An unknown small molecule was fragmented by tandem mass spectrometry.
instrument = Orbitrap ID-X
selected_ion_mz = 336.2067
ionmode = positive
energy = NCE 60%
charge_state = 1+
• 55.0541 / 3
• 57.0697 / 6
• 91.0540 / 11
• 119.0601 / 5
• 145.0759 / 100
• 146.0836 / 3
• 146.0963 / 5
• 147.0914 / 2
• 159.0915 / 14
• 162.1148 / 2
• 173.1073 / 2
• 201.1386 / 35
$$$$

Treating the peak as [M+H]+ leaves a neutral of 336.2067 - 1.0073 = 335.1994 Da.
Of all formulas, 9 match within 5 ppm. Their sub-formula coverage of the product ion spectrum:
C21H25N3O -1.0 ppm, 100%
C14H22FN9 +3.6 ppm, 100%
C18H26FN3O2 -4.4 ppm, 100%
Tie-break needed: C21H25N3O = C14H22FN9 on fragment coverage. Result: C21H25N3O (-1.0 ppm, RDBE 11).
Assigned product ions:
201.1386 C13H17N2+, loss of C8H9NO
159.0915 C10H11N2+, loss of C11H15NO
146.0963 C10H12N+, loss of C11H14N2O
145.0759 C9H9N2+, loss of C12H17NO
119.0601 C7H7N2+, loss of C14H19NO
91.0540 C7H7+, loss of C14H19N3O; benzyl/tropylium
57.0697 C4H9+, loss of C17H17N3O; butyl cation
Give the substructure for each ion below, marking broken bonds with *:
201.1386 *C(C)c1nc2ccccc2n1CC(C)C
145.0759 *C(C)c1nc2ccccc2n1*
119.0601 *c1nc2ccccc2n1*
91.0540 *Cc1ccccc1
With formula C21H25N3O, the structure that explains the spectrum is C(C)(NC(=O)Cc1ccccc1)c1nc2ccccc2n1CC(C)C.
Be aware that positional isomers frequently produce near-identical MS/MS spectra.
